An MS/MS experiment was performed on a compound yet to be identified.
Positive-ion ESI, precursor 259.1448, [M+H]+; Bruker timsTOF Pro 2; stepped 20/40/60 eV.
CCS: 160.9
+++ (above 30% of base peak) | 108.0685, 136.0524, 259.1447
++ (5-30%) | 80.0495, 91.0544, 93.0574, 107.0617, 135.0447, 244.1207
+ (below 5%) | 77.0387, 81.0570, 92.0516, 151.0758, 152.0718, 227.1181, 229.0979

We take [M+H]+, so the intact neutral weighs 259.1448 - 1.0073 = 258.1375 Da.
Mass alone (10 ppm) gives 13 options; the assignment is C15H18N2O2, error +2.7 ppm, RDBE 8.
Breaking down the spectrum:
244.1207 C14H16N2O2+, loss of a methyl radical (CH3)
136.0524 C8H8O2+, loss of C7H11N2
135.0447 C8H7O2+, loss of C7H12N2
108.0685 C6H8N2+, loss of C9H11O2
93.0574 C6H7N+, loss of C9H12NO2
91.0544 C7H7+, loss of C8H12N2O2; benzyl/tropylium
80.0495 C5H6N+, loss of C10H13NO2
Substructures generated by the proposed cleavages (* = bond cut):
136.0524 *c1cccc(OC)c1OC
135.0447 *c1cccc(OC)c1OC
108.0685 *Nc1cccnc1C
93.0574 *c1cccnc1C
Compound: N-[(2,3-dimethoxyphenyl)methyl]-2-methylpyridin-3-amine. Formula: C15H18N2O2. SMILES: COc1cccc(CNc2cccnc2C)c1OC.
